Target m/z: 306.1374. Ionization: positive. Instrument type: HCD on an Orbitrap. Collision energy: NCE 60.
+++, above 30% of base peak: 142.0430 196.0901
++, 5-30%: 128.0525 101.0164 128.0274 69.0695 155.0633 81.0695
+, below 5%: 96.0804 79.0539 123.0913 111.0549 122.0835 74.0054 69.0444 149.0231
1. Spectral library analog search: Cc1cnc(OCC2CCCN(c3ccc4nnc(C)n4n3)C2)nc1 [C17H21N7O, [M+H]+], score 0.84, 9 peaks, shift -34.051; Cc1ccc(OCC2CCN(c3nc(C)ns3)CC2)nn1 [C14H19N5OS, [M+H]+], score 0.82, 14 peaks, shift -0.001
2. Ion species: [M+H]+
3. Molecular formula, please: C14H19N5OS
4. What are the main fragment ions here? 196.0901 C9H14N3S+; 155.0633 C7H11N2S+; 142.0430 C5H8N3S+; 128.0274 C4H6N3S+; 101.0164 C3H5N2S+; 96.0804 C6H10N+; 81.0695 C6H9+; 69.0695 C5H9+
5. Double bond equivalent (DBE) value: 8
6. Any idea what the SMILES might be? c1nc(OCC2CCCN(c3nc(C)ns3)C2)ncc1C
